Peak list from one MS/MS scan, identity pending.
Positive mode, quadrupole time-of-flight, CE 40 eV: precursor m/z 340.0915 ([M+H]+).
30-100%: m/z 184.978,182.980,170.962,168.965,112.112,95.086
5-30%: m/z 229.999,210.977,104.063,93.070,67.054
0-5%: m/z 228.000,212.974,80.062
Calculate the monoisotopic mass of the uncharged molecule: 339.0834. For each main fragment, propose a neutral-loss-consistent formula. 210.977 C9H8BrO+; 182.980 C8H8Br+; 168.965 C7H6Br+; 112.112 C7H14N+; 104.063 C8H8+; 95.086 C7H11+; 93.070 C7H9+; 67.054 C5H7+. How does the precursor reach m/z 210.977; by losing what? C7H15NO. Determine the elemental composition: C16H22BrNO2. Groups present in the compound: amide, alcohol, benzene ring, aryl bromide. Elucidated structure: O=C(CCc1ccc(Br)cc1)NCC1CCCC(O)C1.
